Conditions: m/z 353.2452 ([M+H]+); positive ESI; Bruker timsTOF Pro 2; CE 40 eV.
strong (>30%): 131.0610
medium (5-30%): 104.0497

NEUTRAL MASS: 352.2375
FRAGMENTS: 131.0610 C8H7N2+, 104.0497 C7H6N+
FORMULA: C20H28N6
GROUPS: tertiary amine; pyridine; piperidine; pyrazole
SMILES: CN(Cc1cnn2ccccc12)CC1CCCN(C)C1c1cnn(C)c1
